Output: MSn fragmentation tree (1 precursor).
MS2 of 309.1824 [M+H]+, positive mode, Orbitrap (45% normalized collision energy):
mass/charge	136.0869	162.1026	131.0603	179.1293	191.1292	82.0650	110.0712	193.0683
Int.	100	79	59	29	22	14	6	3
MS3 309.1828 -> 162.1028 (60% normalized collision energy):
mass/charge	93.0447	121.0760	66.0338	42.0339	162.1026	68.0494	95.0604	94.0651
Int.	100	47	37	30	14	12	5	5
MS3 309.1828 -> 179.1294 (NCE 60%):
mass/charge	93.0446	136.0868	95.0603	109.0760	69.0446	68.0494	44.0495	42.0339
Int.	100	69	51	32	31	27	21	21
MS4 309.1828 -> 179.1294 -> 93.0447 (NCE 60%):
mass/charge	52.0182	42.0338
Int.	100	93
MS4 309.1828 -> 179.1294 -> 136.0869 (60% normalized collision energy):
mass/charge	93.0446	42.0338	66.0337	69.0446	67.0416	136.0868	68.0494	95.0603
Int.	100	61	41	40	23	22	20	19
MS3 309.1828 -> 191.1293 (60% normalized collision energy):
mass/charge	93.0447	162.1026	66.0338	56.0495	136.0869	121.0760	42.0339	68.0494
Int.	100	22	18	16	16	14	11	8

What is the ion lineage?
C17H21N6+ -(C8H9N3)-> C9H12N3+
C17H21N6+ -(C8H6N2)-> C9H15N4+ -(C4H10N2)-> C5H5N2+
C17H21N6+ -(C8H6N2)-> C9H15N4+ -(C2H5N)-> C7H10N3+
C17H21N6+ -(C7H6N2)-> C10H15N4+
1. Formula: C17H20N6
2. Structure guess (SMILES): Cc1nccc(N2CCN(Cc3nc4ccccc4[nH]3)CC2)n1
